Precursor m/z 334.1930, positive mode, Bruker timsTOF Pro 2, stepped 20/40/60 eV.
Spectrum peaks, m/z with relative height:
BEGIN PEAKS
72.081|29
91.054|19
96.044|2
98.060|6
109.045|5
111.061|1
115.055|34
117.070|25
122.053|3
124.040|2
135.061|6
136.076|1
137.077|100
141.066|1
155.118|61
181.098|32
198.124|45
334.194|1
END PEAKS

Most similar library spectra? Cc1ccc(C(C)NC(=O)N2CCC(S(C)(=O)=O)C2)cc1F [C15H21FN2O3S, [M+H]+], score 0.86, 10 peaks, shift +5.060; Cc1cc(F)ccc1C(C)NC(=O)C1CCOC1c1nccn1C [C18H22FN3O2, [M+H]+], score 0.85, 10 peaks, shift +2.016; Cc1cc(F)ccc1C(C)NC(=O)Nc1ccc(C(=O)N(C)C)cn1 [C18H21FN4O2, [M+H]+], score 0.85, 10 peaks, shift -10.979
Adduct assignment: [M+H]+
What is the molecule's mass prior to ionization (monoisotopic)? 333.1853
Molecular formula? C18H24FN3O2
Anyone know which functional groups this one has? lactam; urea; benzene ring; aryl fluoride
Inferred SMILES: Cc1ccc(C(C)NC(=O)NCC2CC(=O)N(C3CC3)C2)cc1F
Which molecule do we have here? 3-[(1-cyclopropyl-5-oxopyrrolidin-3-yl)methyl]-1-[1-(3-fluoro-4-methylphenyl)ethyl]urea
